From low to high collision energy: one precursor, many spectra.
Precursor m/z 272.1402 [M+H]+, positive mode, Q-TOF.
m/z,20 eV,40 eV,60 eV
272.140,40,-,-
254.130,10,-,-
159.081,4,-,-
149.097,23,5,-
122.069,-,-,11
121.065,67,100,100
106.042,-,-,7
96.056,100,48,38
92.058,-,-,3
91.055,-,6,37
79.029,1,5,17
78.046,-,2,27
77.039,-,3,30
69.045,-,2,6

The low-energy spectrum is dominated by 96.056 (C4H6N3+), the high-energy spectrum by 121.065 (C8H9O+).
Empirical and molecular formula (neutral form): C15H17N3O2. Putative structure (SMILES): COc1ccc(CC(C)C(=O)Nc2cnccn2)cc1. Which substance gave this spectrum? 3-(4-methoxyphenyl)-2-methyl-N-(pyrazin-2-yl)propanamide.
